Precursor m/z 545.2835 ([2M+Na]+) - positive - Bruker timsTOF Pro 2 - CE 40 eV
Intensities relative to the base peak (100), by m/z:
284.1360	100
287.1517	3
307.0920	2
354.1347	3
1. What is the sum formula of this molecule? C14H19N3O2
